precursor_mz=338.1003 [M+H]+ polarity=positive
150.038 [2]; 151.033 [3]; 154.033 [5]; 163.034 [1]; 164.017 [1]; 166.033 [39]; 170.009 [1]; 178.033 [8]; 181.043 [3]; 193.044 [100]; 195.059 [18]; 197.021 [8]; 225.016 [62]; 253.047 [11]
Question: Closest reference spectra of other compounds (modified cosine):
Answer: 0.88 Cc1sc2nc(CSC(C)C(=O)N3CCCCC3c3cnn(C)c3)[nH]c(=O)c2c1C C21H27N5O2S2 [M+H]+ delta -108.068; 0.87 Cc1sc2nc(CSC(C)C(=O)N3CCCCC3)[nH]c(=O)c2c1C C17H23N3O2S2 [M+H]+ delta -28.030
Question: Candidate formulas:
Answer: C15H19N3O2S2 (+3.4 ppm), C19H15NO5 (-5.9 ppm), C12H17F2N3O4S (+6.6 ppm), C11H19ClF3NO5 (+7.8 ppm), C11H23Cl2F2N3S (-8.2 ppm); 82 CHNOPSFCl formulas within 10 ppm
Question: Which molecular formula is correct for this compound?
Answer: C15H19N3O2S2
Question: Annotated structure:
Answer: Cc1sc2nc(CSC(C)C(=O)NC3CC3)[nH]c(=O)c2c1C
Question: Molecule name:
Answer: N-cyclopropyl-2-[({5,6-dimethyl-4-oxo-3H,4H-thieno[2,3-d]pyrimidin-2-yl}methyl)sulfanyl]propanamide
Question: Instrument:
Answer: Bruker timsTOF Pro 2
Question: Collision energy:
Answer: 40 eV
Question: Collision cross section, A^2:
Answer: 176.9
